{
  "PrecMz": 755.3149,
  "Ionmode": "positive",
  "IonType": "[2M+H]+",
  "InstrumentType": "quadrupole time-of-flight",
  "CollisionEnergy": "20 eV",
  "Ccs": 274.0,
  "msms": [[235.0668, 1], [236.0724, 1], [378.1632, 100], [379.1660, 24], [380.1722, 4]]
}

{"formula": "C19H21F2N3O3", "smiles": "Cc1nn(-c2ccc(F)cc2F)c(C)c1C(=O)OCC(=O)NC1CCCC1"}
